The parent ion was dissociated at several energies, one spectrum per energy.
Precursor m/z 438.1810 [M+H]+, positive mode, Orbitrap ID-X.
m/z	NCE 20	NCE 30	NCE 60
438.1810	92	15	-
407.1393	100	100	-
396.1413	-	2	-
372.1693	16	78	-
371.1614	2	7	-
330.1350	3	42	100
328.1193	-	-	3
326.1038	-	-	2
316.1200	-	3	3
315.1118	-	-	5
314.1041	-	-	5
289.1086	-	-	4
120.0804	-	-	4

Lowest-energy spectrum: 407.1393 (C21H20ClN6O+) on top. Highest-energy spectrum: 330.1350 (C19H16N5O+) on top.
{"fragments": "407.1393 C21H20ClN6O+; 330.1350 C19H16N5O+", "formula": "C22H24ClN7O", "smiles": "CNC(=O)c1ccccc1Nc1nc(Nc2ccc(N3CCNCC3)cc2)ncc1Cl"}
